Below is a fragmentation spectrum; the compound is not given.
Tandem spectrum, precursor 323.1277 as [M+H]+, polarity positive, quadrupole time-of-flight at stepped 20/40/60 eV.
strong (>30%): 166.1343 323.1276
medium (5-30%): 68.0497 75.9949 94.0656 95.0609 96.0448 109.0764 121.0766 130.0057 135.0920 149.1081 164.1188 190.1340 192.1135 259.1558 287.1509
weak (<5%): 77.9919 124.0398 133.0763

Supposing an [M+H]+ ion, M works out to 323.1277 - 1.0073 = 322.1204 Da.
A 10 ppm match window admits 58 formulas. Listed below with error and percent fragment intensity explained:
C11H20FN4O4P -0.6 ppm, 93%
C15H19ClN4O2 +2.4 ppm, 98%
C14H19N4O3P +2.9 ppm, 93%
The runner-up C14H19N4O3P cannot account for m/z 287.1509, which C15H19ClN4O2 explains as C15H19N4O2+.
We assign C15H19ClN4O2, which fits the MS/MS peaks best (+2.4 ppm; RDBE = 8).
Diagnostic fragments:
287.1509 C15H19N4O2+, loss of hydrogen chloride (ClH)
192.1135 C10H14N3O+, loss of C5H6ClNO
166.1343 C9H16N3+, loss of C6H4ClNO2
164.1188 C9H14N3+, loss of C6H6ClNO2
149.1081 C9H13N2+, loss of C6H7ClN2O2
109.0764 C6H9N2+, loss of C9H11ClN2O2
96.0448 C5H6NO+, loss of C10H14ClN3O
95.0609 C5H7N2+, loss of C10H13ClN2O2
75.9949 C2H3ClN+, loss of C13H17N3O2
Solution: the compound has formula C15H19ClN4O2 and SMILES Cc1noc(Cl)c1CC(=O)N1CCC(c2ccn(C)n2)CC1.
